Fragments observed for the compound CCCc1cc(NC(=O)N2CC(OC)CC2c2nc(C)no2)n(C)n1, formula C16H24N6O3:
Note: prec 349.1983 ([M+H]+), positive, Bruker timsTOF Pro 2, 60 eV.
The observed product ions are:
68.0495 <5> C4H6N+
83.0242 <3> C3H3N2O+
96.0557 <9> C4H6N3+
122.0353 <11> C5H4N3O+
124.0511 <100> C5H6N3O+
136.0511 <5> C6H6N3O+
137.0588 <18>
166.0981 <46> C8H12N3O+
